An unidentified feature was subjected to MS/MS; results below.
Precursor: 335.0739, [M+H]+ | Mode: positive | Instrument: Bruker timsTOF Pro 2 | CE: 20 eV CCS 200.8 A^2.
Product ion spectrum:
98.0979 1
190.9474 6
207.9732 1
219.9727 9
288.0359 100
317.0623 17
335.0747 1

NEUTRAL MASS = 334.0651
PRECURSOR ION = C14H18Cl2FN2O2+
FRAGMENTS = 317.0623 C14H16Cl2FN2O+; 288.0359 C13H13Cl2FNO+; 219.9727 C8H5Cl2FNO+; 190.9474 C7H2Cl2FO+
FORMULA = C14H17Cl2FN2O2
GROUPS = amide; alcohol; primary amine; benzene ring; piperidine; aryl fluoride; aryl chloride
SMILES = NCCC1(O)CCN(C(=O)c2cc(F)c(Cl)cc2Cl)CC1
